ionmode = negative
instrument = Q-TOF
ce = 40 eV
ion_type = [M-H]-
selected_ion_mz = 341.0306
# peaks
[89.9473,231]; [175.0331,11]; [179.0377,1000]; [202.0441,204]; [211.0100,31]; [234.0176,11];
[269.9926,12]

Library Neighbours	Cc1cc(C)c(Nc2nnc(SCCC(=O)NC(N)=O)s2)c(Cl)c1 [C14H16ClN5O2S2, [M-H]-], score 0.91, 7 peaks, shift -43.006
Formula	C13H15ClN4OS2
Smiles	Cc1cc(C)c(Nc2nnc(SCCC(N)=O)s2)c(Cl)c1
